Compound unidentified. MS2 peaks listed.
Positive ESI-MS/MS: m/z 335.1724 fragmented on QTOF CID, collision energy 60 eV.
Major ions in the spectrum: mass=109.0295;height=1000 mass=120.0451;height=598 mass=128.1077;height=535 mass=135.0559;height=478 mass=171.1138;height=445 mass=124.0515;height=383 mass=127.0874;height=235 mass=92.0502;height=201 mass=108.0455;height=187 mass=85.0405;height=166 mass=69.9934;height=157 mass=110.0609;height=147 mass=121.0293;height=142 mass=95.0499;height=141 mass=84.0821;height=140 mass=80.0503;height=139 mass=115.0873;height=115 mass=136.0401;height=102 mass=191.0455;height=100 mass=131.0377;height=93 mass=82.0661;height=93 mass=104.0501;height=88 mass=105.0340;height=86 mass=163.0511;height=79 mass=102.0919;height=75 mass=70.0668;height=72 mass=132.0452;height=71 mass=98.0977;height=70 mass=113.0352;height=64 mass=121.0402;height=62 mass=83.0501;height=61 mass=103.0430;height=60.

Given [M+H]+, one obtains M = 335.1724 - 1.0073 = 334.1651 Da.
Candidates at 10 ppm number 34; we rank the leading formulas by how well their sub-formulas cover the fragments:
C16H22N4O4 +3.0 ppm, 99%
C10H23N8O3P +6.1 ppm, 97%
C11H20F2N8O2 -7.8 ppm, 97%
Fragments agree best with C16H22N4O4, which has 8 rings plus double bonds and a +3.0 ppm error.
Fragment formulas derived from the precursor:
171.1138 C8H15N2O2+, loss of C8H8N2O2
135.0559 C7H7N2O+, loss of C9H16N2O3
128.1077 C7H14NO+, loss of C9H9N3O3
124.0515 C5H6N3O+, loss of C11H17NO3
120.0451 C7H6NO+, loss of C9H17N3O3
Observed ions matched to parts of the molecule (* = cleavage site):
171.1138 *C(=O)NCCN1CCOC(C)C1
128.1077 *CCN1CCOC(C)C1
Confirmed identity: 3-[5-(2-methylfuran-3-yl)-1,2-oxazol-3-yl]-1-[2-(2-methylmorpholin-4-yl)ethyl]urea, C16H22N4O4, C1(C)CN(CCNC(=O)Nc2cc(-c3ccoc3C)on2)CCO1
